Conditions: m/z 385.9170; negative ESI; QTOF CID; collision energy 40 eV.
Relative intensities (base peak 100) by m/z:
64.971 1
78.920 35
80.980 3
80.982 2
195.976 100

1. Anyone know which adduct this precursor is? [M-H]-
2. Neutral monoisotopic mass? 386.9235
3. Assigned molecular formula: C13H10BrNO4S2
4. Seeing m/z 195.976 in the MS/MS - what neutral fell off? C5H2O4S2
5. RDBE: 9
6. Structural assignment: O=C(O)c1csc(S(=O)(=O)N2CCc3cc(Br)ccc32)c1
